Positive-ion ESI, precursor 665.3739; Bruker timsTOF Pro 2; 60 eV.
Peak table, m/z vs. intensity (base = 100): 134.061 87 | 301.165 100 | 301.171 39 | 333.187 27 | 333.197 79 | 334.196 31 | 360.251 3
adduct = [2M+H]+
formula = C17H24N4O3
smiles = CCc1cnccc1C(=O)N1CCC2C(C1)NC(=O)N2CCOC
